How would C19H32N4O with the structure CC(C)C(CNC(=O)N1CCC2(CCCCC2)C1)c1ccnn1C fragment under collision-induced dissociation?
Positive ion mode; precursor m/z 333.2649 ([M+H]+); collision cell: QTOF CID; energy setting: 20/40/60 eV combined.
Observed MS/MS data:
{"mz_values": [67.0544,79.0542,81.0699,86.0601,93.0702,95.0608,95.0859,121.1016,123.1174,138.1282,140.1438,151.1234,166.1233,194.1291,333.2658], "intensity_values": [6,9,45,6,3,5,7,5,9,6,23,4,74,4,100], "label": ["C5H7+","C6H7+","C6H9+","C4H8NO+","C7H9+","C5H7N2+","C7H11+","C9H13+","C9H15+","C9H16N+","C9H18N+","C9H15N2+","C10H16NO+","C10H16N3O+","C19H33N4O+"]}
